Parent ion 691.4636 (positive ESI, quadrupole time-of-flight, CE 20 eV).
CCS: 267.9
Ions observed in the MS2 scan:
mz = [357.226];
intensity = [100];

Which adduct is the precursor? [2M+Na]+
How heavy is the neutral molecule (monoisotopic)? 334.2369
Which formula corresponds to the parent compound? C18H30N4O2
Annotated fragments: 357.226 C18H30N4NaO2+
